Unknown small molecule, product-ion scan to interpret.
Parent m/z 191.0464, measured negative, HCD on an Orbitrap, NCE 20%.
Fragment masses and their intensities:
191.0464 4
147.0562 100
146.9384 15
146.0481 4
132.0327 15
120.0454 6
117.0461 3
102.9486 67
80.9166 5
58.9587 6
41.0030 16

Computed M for [M-H]-: 191.0464 + 1.0073 = 192.0537
5 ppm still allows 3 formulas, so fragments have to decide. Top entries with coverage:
C9H8N2O3 +1.0 ppm, 61%
C7H10F2N2S +2.1 ppm, 0%
C6H9FN2O4 -5.0 ppm, 7%
For C9H8N2O3, m/z 147.0562 corresponds to C8H7N2O-; C6H9FN2O4 offers no such fragment.
The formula C9H8N2O3 best accounts for the observed fragments, at +1.0 ppm and RDBE 7.
Key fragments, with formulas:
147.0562 C8H7N2O-, loss of carbon dioxide (CO2)
146.0481 C8H6N2O-, loss of CHO2
132.0327 C7H4N2O-, loss of C2H3O2
117.0461 C7H5N2-, loss of C2H2O3
Compound: 5-(1-Methyl-1H-pyrazol-4-yl)furan-2-carboxylic acid. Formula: C9H8N2O3. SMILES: Cn1cc(-c2ccc(C(=O)O)o2)cn1.
